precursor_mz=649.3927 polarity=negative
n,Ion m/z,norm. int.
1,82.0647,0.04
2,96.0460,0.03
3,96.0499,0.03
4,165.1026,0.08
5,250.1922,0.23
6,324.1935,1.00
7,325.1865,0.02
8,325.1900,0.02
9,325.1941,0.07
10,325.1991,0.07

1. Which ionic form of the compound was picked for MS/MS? [2M-H]-
2. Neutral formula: C16H27N3O4
3. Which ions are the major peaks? 324.1935 C16H26N3O4-; 250.1922 C14H24N3O-; 165.1026 C9H13N2O-
4. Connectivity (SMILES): O=C(CN1CCN(C2(C(=O)O)CCOC2)CC1)N1CCCCC1
5. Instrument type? Bruker timsTOF Pro 2
6. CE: 60 eV
7. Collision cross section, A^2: 250.7
